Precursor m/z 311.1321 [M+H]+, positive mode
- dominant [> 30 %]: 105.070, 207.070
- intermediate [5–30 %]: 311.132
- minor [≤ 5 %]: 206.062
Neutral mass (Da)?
310.1252
State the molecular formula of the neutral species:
C17H18N4S
Precursor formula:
C17H19N4S+
What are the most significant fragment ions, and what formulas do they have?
207.070 C9H11N4S+, 105.070 C8H9+
Propose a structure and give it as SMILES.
Cc1ccc(CSc2nnc(-c3ccc(N)cc3)n2C)cc1
Instrument:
Orbitrap ID-X
CE:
NCE 30%
